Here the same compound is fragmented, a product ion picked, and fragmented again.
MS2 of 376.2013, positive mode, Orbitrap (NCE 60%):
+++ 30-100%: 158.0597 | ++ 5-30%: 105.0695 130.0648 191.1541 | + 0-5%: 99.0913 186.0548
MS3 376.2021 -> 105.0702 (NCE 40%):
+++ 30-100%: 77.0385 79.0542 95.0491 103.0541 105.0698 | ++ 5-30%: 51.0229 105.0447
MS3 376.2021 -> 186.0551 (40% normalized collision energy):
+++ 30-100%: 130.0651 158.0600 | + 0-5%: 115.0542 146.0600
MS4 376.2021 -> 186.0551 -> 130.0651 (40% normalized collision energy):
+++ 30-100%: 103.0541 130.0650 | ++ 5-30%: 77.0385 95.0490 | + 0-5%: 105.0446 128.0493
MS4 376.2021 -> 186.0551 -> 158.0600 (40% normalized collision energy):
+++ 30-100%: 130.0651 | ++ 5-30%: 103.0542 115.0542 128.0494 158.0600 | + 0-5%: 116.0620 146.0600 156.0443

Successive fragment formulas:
C23H26N3O2+ -(C15H17N3O2)-> C8H9+
C23H26N3O2+ -(C12H18N2)-> C11H8NO2+ -(C2O2)-> C9H8N+
C23H26N3O2+ -(C12H18N2)-> C11H8NO2+ -(CO)-> C10H8NO+
ADDUCT	[M+H]+
FORMULA	C23H25N3O2
SMILES	O=C(Cc1cc2ccccc2[nH]c1=O)N1CCN(CCc2ccccc2)CC1
